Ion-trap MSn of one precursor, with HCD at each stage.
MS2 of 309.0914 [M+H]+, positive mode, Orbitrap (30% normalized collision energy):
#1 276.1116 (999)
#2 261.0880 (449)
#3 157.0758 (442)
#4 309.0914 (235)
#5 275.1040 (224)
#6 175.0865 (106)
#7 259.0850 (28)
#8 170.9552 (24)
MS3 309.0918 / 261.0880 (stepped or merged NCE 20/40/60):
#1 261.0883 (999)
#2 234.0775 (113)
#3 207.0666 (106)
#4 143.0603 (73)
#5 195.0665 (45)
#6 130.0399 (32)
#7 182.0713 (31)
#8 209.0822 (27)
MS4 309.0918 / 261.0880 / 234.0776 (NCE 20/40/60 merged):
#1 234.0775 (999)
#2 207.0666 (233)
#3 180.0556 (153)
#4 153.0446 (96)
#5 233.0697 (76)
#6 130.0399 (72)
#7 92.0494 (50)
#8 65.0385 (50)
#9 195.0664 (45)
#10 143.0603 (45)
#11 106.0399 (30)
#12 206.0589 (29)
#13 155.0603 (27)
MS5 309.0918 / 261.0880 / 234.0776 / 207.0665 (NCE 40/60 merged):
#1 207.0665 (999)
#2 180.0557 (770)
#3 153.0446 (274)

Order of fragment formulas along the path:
C15H13N6S+, minus CH4S gives C14H9N6+, minus CHN gives C13H8N5+, minus CHN gives C12H7N4+
Question: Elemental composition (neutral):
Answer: C15H12N6S
Question: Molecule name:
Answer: 2-methyl-3-[(9H-purin-6-ylsulfanyl)methyl]quinoxaline
Question: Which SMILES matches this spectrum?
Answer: Cc1nc2ccccc2nc1CSc1ncnc2nc[nH]c12
